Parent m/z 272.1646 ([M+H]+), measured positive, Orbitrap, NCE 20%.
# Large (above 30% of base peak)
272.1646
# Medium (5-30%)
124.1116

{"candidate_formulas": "C17H21NO2 (+0.3 ppm), C10H21N7S (-2.2 ppm), C12H24F3NS (-3.1 ppm), C12H22ClN5 (+3.5 ppm), C14H22FNO3 (-3.9 ppm); 8 CHNOPSFCl formulas within 5 ppm", "formula": "C17H21NO2", "class": "Tropane alkaloids", "np_class": "Alkaloids > Ornithine alkaloids > Tropane alkaloids", "smiles": "O=C(OC1CC2CCC(C1)N2C)C(=C)c1ccccc1", "name": "Atropamine (Apoatropin)", "reported_from": "Physochlaina alaica, Duboisia myoporoides and others"}
